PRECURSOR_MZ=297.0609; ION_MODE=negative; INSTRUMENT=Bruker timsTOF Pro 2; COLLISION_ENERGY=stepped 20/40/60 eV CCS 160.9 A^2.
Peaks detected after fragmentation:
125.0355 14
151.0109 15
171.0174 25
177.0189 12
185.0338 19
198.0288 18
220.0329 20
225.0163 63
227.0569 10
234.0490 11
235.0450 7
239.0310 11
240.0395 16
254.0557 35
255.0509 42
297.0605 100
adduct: [M-H]-
candidate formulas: C12H9F3N4O2 (+1.4 ppm), C14H15FO4S (+2.2 ppm), C17H12ClFN2 (+2.9 ppm); 54 CHNOPSFCl formulas within 10 ppm
formula: C12H9F3N4O2
rdbe: 9
groups: imide; nitrile; pyridine; piperazine; trifluoromethyl
smiles: CN1C(=O)CN(c2ccc(C(F)(F)F)c(C#N)n2)CC1=O
